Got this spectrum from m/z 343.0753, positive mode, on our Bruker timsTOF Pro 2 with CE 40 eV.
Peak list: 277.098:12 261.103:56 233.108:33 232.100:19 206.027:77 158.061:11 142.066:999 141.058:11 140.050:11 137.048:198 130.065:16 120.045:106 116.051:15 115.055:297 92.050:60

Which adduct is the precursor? [M+H]+. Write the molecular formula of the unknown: C17H14N2O4S. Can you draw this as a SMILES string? Cc1cnc2c(S(=O)(=O)Nc3cccc(C(=O)O)c3)cccc2c1. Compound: 3-(3-methylquinoline-8-sulfonamido)benzoic acid.
